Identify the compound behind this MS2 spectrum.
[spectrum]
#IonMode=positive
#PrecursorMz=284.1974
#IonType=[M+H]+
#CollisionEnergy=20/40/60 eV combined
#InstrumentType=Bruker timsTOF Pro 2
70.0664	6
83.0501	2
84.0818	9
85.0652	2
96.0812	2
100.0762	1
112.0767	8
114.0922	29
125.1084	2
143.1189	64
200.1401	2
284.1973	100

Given [M+H]+, one obtains M = 284.1974 - 1.0073 = 283.1901 Da.
8 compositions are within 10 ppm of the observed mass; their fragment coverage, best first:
C14H25N3O3 +1.9 ppm, 100%
C8H26N7O2P +5.5 ppm, 89%
C12H22FN7 -6.9 ppm, 15%
C14H25F4N -7.7 ppm, 12%
C14H25N3O3 (+1.9 ppm, RDBE 4) gives the best fit to the product ions.
Assign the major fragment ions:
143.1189 C7H15N2O+, loss of C7H11NO2
114.0922 C6H12NO+, loss of C8H14N2O2
112.0767 C6H10NO+, loss of C8H16N2O2
84.0818 C5H10N+, loss of C9H16N2O3; tetrahydropyridinium (piperidine type)
70.0664 C4H8N+, loss of C10H18N2O3
Likely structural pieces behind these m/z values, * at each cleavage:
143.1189 *N1CCCC(C(=O)NC)C1
114.0922 *CNCC1CCCO1
112.0767 *CNCC1CCCO1
84.0818 *C1CCCN(*)C1
Our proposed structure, CNC(=O)C1CCCN(C(=O)CNCC2CCCO2)C1, matches the formula C14H25N3O3.
